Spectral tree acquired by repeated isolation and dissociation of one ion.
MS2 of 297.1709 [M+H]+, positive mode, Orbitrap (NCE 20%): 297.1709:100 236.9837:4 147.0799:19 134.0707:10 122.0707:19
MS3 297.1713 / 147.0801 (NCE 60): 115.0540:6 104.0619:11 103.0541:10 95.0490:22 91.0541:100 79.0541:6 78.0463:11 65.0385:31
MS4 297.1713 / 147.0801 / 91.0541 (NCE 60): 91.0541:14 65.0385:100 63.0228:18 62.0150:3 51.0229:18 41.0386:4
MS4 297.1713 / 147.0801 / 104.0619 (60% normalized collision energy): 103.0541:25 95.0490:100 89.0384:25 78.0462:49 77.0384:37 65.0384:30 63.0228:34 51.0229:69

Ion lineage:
C17H21N4O+, minus C7H10N4 gives C10H11O+, minus C3H4O gives C7H7+
C17H21N4O+, minus C7H10N4 gives C10H11O+, minus C2H3O gives C8H8+
FORMULA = C17H20N4O
SMILES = O=C(c1ccc(C(C)C)cc1)N1CCc2nc(N)ncc2C1
